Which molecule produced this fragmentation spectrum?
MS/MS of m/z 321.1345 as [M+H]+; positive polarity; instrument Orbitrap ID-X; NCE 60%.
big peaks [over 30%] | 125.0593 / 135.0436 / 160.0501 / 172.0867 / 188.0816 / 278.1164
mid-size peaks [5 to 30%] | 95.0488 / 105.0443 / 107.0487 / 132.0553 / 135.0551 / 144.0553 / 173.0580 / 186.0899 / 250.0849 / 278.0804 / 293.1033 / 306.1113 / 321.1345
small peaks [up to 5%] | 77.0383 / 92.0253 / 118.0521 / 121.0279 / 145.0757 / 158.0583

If [M+H]+ is correct, the neutral compound is 321.1345 - 1.0073 = 320.1272 Da.
We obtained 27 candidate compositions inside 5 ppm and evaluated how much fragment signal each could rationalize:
C18H16N4O2 -0.3 ppm, 100%
C12H21ClF4N2O -2.0 ppm, 78%
C15H17FN4O3 -3.9 ppm, 95%
C11H13FN10O +4.5 ppm, 77%
best_formula=C18H16N4O2 ppm_error=-0.3 rdbe=13
Fragment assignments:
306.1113 C17H14N4O2+, loss of a methyl radical (CH3)
293.1033 C16H13N4O2+, loss of ethylene (C2H4)
278.0804 C15H10N4O2+, loss of C3H7
186.0899 C10H10N4+, loss of C8H7O2
135.0551 C7H7N2O+, loss of C11H10N2O
107.0487 C7H7O+, loss of C11H10N4O
95.0488 C6H7O+, loss of C12H10N4O
Each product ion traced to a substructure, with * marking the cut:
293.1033 *n1cnc2ccc(-c3noc(-c4cccc(OC)c4)n3)cc21
278.0804 *Oc1cccc(-c2nc(-c3ccc4ncn(*)c4c3)no2)c1
107.0487 *c1cccc(OC)c1
95.0488 *Oc1cccc(*)c1
What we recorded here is 1-ETHYL-6-[5-(3-METHOXYPHENYL)-1,2,4-OXADIAZOL-3-YL]-1H-1,3-BENZODIAZOLE, with formula C18H16N4O2 and SMILES CCn1cnc2ccc(-c3noc(-c4cccc(OC)c4)n3)cc21.
